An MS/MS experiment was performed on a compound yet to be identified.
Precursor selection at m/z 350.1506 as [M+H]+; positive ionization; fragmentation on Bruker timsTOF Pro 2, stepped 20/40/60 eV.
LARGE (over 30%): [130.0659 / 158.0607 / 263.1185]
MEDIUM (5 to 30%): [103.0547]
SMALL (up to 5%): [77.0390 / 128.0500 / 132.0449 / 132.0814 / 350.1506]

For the [M+H]+ case the neutral comes to 350.1506 - 1.0073 = 349.1433 Da.
10 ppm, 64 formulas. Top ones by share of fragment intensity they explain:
C13H19N9OS 0.0 ppm, 80%
C17H20FN3O4 -1.3 ppm, 80%
C20H19N3O3 +2.0 ppm, 100%
C14H20N7O2P +4.9 ppm, 100%
Tied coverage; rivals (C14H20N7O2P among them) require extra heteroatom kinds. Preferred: C20H19N3O3, +2.0 ppm, RDBE 13.
Key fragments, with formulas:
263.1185 C17H15N2O+, loss of C3H5NO2
158.0607 C10H8NO+, loss of C10H12N2O2
132.0814 C9H10N+, loss of C11H10N2O3
130.0659 C9H8N+, loss of C11H12N2O3
103.0547 C8H7+, loss of C12H13N3O3
77.0390 C6H5+, loss of C14H15N3O3; phenyl
Interpreted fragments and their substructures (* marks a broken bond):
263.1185 *Cc1ccc(NC(=O)c2cccc3c2ccn3C)cc1
158.0607 *C(=O)c1cccc2c1ccn2C
132.0814 *c1cccc2c1ccn2C
130.0659 *c1cccc2c1ccn2C
The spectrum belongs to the C20H19N3O3 compound Cn1ccc2c(C(=O)Nc3ccc(CN4CCOC4=O)cc3)cccc21.
